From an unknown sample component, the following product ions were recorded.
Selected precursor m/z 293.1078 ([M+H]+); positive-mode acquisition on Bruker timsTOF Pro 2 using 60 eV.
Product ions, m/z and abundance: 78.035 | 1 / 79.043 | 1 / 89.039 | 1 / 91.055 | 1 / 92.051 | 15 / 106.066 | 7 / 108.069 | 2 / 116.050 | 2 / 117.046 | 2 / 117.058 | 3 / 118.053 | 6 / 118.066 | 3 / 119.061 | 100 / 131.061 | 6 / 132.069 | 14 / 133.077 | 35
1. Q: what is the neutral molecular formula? C13H16N4O2S
2. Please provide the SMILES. CCn1cc(S(=O)(=O)Nc2cccnc2C2CC2)cn1
